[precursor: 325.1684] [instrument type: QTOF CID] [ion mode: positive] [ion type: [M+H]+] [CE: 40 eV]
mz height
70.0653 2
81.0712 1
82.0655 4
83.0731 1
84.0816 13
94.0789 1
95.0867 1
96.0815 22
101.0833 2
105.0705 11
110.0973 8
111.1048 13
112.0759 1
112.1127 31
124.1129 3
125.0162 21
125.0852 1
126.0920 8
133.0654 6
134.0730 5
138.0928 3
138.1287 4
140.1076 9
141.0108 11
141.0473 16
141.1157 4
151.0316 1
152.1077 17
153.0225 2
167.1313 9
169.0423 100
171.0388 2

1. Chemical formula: C17H25ClN2O2
2. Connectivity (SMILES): Cc1cc(Cl)ccc1OC(C)C(=O)N1CCCC(C(C)N)C1
